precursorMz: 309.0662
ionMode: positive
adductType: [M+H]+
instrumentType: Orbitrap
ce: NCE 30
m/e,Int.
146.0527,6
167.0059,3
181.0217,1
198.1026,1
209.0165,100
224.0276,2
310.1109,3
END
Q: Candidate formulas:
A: C12H10ClFN6O (+0.2 ppm), C8H15ClF2N2O6 (+0.8 ppm), C13H8N8S (-1.1 ppm), C11H17ClN2O4S (-2.7 ppm); 41 CHNOPSFCl formulas within 5 ppm
Q: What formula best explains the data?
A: C12H10ClFN6O
Q: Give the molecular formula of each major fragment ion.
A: 209.0165 C11H7ClFO+, 146.0527 C10H7F+
Q: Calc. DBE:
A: 10
Q: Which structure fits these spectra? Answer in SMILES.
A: Nc1nnnn1NCc1ccc(-c2ccc(F)c(Cl)c2)o1
